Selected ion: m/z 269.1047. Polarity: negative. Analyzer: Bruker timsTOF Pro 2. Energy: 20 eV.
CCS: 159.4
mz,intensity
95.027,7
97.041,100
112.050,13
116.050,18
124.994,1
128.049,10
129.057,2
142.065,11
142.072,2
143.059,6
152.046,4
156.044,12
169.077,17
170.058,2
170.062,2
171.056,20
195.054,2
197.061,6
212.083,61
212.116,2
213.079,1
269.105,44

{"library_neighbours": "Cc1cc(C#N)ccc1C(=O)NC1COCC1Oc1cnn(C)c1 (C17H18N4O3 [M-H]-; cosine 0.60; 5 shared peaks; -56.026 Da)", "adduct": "[M-H]-", "neutral_mass": "270.1117", "candidate_formulas": "C14H14N4O2 (+1.1 ppm), C11H23FO2S2 (-1.4 ppm), C8H19ClN4O4 (+9.2 ppm); 23 CHNOPSFCl formulas within 10 ppm", "formula": "C14H14N4O2", "smiles": "CNC(=O)Cc1noc(Cc2c[nH]c3ccccc23)n1"}
